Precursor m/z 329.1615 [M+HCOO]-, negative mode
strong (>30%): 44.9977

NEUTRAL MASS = 284.1637
CANDIDATE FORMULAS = C16H20N4O (-1.5 ppm), C11H20F4N4 (+3.1 ppm), C15H24O5 (+3.2 ppm); 9 CHNOPSFCl formulas within 5 ppm
FORMULA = C16H20N4O
SMILES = C1CCCCC1CCn1c(CO)cc2cnc(C#N)nc21
NAME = 7-(2-cyclohexylethyl)-6-(hydroxymethyl)-7H-pyrrolo[2,3-d]pyrimidine-2-carbonitrile
INSTRUMENT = Orbitrap ID-X
COLLISION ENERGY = 60% (normalized)
